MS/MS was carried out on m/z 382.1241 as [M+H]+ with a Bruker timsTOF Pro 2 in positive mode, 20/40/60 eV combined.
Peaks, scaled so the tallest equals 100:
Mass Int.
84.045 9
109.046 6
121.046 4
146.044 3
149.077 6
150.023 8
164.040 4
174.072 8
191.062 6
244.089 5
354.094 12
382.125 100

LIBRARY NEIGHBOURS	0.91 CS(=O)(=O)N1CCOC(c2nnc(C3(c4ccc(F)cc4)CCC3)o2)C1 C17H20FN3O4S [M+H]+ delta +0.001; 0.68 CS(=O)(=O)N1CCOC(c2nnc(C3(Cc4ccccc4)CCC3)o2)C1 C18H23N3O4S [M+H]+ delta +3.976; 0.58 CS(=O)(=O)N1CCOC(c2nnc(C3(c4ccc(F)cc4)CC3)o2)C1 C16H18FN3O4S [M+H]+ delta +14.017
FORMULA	C17H20FN3O4S
GROUPS	sulfonamide; benzene ring; morpholine; aryl fluoride
SMILES	o1c(C2CN(S(C)(=O)=O)CCO2)nnc1C1(c2cccc(F)c2)CCC1
